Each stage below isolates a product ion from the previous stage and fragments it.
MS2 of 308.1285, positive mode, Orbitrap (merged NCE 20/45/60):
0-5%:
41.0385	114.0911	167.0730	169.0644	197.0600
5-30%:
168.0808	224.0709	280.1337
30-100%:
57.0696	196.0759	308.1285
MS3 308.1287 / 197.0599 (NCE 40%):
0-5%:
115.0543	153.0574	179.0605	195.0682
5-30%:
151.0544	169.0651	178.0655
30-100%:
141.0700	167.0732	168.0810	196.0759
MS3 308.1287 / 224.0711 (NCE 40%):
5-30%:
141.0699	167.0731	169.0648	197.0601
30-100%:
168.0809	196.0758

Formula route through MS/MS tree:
C19H18NO3+, minus C5H8O gives C14H10NO2+
1. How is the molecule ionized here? [M+H]+
2. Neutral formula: C19H17NO3
3. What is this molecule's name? Propanamide, N-(9,10-dihydro-9,10-dioxo-2-phenanthrenyl)-2,2-dimethyl-
4. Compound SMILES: c1ccc2c(c1)C(=O)C(=O)c1cc(NC(=O)C(C)(C)C)ccc1-2
